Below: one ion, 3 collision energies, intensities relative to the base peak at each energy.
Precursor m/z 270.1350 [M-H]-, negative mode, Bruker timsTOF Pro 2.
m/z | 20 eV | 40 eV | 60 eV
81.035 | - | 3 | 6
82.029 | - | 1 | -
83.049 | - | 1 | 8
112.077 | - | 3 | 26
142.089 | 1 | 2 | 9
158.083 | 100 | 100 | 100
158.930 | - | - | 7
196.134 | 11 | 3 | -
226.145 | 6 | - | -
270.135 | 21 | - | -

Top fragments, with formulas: 196.134 C11H18NO2-, 158.083 C7H12NO3-, 112.077 C6H10NO-
Empirical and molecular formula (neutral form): C13H21NO5
Canonical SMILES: C1COC(CC(=O)N(CC(=O)O)C2CCOCC2)C1
